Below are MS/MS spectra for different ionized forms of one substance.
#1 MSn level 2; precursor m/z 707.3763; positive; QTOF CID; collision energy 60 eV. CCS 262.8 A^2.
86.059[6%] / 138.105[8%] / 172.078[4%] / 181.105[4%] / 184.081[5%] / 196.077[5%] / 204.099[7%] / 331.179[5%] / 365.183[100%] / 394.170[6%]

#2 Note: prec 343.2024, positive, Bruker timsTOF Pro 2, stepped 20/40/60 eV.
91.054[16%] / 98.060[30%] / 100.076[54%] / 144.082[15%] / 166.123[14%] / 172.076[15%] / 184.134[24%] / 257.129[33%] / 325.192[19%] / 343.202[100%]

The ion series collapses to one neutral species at 342.1935 from 707.3763 as [2M+Na]+, 342.1951 from 343.2024 as [M+H]+.
FORMULA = C20H26N2O3
FRAGMENTS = from the [M+H]+ precursor, 325.192 C20H25N2O2+, 257.129 C15H17N2O2+, 184.134 C10H18NO2+, 100.076 C5H10NO+, 98.060 C5H8NO+
SMILES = Cc1ccc(-c2cc(CN3CCOCC3C3CCCC3O)on2)cc1
NAME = 2-(4-{[3-(4-methylphenyl)-1,2-oxazol-5-yl]methyl}morpholin-3-yl)cyclopentan-1-ol
